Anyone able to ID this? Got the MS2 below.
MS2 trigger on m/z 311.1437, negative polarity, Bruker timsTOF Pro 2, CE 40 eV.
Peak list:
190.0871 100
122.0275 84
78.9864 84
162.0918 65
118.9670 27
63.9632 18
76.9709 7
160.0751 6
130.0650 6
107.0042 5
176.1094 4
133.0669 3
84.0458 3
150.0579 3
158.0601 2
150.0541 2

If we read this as [M-H]-, the neutral should be 311.1437 + 1.0073 = 312.1510 Da.
My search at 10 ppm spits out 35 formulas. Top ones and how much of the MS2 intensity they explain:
C15H24N2O3S +0.7 ppm, 100%
C12H25FN2O4S -3.0 ppm, 95%
C8H21FN8O2S +5.6 ppm, 92%
On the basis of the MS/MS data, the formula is C15H24N2O3S (+0.7 ppm; 5 rings and double bonds).
Peak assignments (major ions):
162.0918 C10H12NO-, loss of C5H11NO2S
160.0751 C10H10NO-, loss of C5H13NO2S
122.0275 C3H8NO2S-, loss of C12H15NO
118.9670 C2HNO3S-, loss of C13H22N
107.0042 C2H5NO2S-, loss of C13H18NO
78.9864 CH3O2S-, loss of C14H20N2O
76.9709 CHO2S-, loss of C14H22N2O
63.9632 O2S-, loss of C15H23N2O
Correct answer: c1(CCCNC(=O)CS(=O)(=O)N(CC)CC)ccccc1 with formula C15H24N2O3S
